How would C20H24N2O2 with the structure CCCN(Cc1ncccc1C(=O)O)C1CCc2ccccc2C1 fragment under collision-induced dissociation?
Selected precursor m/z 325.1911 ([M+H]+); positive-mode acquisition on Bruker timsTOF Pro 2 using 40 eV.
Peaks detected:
ABUNDANT (> 30 %): 131.086 [C10H11+]
LESS ABUNDANT (5–30 %): 91.055 [C7H7+], 116.062 [C9H8+], 124.040 [C6H6NO2+], 129.070 [C10H9+], 136.040 [C7H6NO2+], 195.113 [C10H15N2O2+]
Ion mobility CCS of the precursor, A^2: 176.9
